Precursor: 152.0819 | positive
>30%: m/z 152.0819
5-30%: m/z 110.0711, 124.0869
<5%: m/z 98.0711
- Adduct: [M+H-H2O]+
- MolecularFormula: C7H11N3O2
- Deduce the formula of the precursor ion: C7H10N3O+
- What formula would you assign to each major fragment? 124.0869 C6H10N3+; 110.0711 C5H8N3+
- Contained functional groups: carboxylic acid
- Enter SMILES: Cc1nnc(CCC(=O)O)n1C
- MS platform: Orbitrap ID-X
- Energy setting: 20% (normalized)
